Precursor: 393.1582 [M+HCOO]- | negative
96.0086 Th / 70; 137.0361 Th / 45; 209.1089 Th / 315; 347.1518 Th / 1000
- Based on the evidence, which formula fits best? C17H21FN4O3
- NEUTRAL_LOSSES: CH2O2 (formic acid from the adduct) to 347.1518
- Structure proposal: COc1cc(N2CCN(C(=O)NCc3cc(C)no3)CC2)ccc1F
- MS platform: Bruker timsTOF Pro 2
- Collision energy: stepped 20/40/60 eV
- CCS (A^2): 192.0
